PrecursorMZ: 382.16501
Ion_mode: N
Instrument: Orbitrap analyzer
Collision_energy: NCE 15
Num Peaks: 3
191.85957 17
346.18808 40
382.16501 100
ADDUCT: [M+Cl]-
FORMULA: C17H25N5O3
PRECURSOR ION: C17H25ClN5O3-
FRAGMENTS: 346.18808 C17H24N5O3-
SMILES: CCOc1cc(CNc2ncn[nH]2)ccc1OCC(=O)NC(C)(C)C
